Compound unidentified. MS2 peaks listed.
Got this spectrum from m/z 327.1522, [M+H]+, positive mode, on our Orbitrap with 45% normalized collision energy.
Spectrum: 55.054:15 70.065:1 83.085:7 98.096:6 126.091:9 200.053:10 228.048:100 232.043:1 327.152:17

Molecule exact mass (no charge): 326.1453. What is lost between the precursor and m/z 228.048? C6H13N. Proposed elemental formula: C19H22N2OS. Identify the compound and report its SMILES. O=C(c1ccc(-c2csc(C3CC3)n2)cc1)N1CCCCCC1. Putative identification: 1-[4-(2-CYCLOPROPYL-1,3-THIAZOL-4-YL)BENZOYL]AZEPANE.
